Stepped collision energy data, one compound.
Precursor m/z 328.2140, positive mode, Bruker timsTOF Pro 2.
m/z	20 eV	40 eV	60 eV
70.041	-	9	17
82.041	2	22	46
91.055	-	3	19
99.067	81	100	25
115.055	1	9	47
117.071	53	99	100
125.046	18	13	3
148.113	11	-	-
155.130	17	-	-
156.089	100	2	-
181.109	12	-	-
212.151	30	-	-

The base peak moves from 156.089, C5H10N5O+, at the lowest energy to 117.071, C9H9+, at the highest.
Fragmented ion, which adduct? [M+H]+
What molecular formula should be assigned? C18H25N5O
Any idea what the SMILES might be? CN(C(=O)NCc1ncnn1C(C)(C)C)C1CCc2ccccc21
